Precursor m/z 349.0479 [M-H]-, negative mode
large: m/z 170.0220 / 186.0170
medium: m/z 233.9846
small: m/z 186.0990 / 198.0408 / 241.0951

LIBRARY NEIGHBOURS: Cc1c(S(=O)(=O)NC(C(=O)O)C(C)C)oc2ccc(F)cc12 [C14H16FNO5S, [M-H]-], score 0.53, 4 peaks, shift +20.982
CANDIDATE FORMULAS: C13H13F3N2O4S (+1.0 ppm), C12H12F2N2O8 (-2.8 ppm), C18H11ClN4O2 (-5.4 ppm), C11H16ClF4N2O2P (-6.4 ppm), C11H17ClF2O8 (-8.1 ppm); 134 CHNOPSFCl formulas within 10 ppm
FORMULA: C13H13F3N2O4S
PRECURSOR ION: C13H12F3N2O4S-
SMILES: CCCN(CC(=O)O)S(=O)(=O)c1ccc(C(F)(F)F)cc1C#N
NAME: 2-[N-propyl-2-cyano-4-(trifluoromethyl)benzenesulfonamido]acetic acid
INSTRUMENT: Bruker timsTOF Pro 2
COLLISION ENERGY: 20 eV
CCS: 171.4
